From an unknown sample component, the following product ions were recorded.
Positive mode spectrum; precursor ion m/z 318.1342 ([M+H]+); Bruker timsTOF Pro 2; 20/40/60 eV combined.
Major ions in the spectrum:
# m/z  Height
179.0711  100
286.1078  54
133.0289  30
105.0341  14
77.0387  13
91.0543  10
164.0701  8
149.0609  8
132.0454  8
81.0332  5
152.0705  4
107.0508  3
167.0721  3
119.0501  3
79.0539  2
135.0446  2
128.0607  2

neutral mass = 317.1263
precursor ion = C17H20NO5+
fragments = 286.1078 C16H16NO4+, 179.0711 C10H11O3+, 164.0701 C9H10NO2+, 149.0609 C9H9O2+, 133.0289 C8H5O2+, 105.0341 C7H5O+, 91.0543 C7H7+, 77.0387 C6H5+
neutral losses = CH4O (methanol) to 286.1078
diagnostic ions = 107.0508 = hydroxybenzyl; 105.0341 = benzoyl; 91.0543 = benzyl/tropylium; 77.0387 = phenyl
formula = C17H19NO5
rdbe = 9
groups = ester; amide; methoxy; benzene ring; furan
smiles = COC(=O)c1cc(CNC(=O)CCc2ccco2)ccc1OC
